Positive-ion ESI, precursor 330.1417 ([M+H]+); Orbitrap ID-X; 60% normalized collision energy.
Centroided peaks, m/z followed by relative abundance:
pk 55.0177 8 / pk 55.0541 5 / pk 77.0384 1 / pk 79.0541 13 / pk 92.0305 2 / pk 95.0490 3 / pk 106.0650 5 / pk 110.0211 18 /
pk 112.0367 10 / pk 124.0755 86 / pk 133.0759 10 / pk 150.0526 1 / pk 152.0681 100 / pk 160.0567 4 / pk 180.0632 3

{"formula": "C15H18F3N3O2", "smiles": "CCc1ccnc(C(=O)NC2CCCN(CC(F)(F)F)C2=O)c1"}
